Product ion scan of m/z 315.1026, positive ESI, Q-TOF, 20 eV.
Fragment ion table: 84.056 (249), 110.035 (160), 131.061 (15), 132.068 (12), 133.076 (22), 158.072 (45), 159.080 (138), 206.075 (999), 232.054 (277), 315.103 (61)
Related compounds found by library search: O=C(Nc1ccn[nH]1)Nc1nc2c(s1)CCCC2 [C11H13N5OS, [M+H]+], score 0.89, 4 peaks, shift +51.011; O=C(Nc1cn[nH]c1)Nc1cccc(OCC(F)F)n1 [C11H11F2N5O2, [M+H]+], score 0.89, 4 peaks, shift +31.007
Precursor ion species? [M+H]+
Chemical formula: C14H14N6OS
What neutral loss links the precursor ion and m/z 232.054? C3H5N3
So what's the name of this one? 3-[4-(methylsulfanyl)-1-phenyl-1H-pyrazol-5-yl]-1-(1H-pyrazol-3-yl)urea
Tentative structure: CSc1cnn(-c2ccccc2)c1NC(=O)Nc1cc[nH]n1
